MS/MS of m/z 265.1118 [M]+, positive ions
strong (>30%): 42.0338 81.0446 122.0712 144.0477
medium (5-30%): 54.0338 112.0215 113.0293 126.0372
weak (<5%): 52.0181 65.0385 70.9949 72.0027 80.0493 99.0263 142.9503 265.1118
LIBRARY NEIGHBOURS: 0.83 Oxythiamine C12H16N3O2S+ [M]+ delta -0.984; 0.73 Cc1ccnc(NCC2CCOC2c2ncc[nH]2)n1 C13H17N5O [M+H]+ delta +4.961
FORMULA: C12H17N4OS+
FRAGMENTS: 144.0477 C6H10NOS+; 122.0712 C6H8N3+; 113.0293 C5H7NS+
SMILES: Cc1ncc(C[n+]2csc(CCO)c2C)c(N)n1
NAME: thiamine
REPORTED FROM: Escherichia coli, Homo sapiens, Trigonella foenum-graecum, Saccharomyces cerevisiae, among others
INSTRUMENT: Orbitrap ID-X, MSn scans merged into one pseudo-MS2
COLLISION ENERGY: NCE 15/20/40/60 merged
